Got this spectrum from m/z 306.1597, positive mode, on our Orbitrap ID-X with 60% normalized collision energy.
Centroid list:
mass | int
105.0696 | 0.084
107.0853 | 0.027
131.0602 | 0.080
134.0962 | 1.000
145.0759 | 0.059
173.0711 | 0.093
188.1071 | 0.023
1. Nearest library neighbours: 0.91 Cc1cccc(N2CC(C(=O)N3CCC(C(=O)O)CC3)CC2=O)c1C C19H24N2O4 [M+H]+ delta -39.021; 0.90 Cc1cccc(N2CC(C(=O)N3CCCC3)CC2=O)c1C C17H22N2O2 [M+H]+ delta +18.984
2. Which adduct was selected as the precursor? [M+H]+
3. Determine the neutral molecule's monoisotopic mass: 305.1528
4. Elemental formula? C19H19N3O
5. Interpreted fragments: 173.0711 C10H9N2O+, 145.0759 C9H9N2+, 134.0962 C9H12N+, 131.0602 C8H7N2+, 105.0696 C8H9+
6. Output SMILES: Cc1cccc(N2CC(c3nc4ccccc4[nH]3)CC2=O)c1C
7. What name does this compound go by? 4-(1H-benzimidazol-2-yl)-1-(2,3-dimethylphenyl)pyrrolidin-2-one
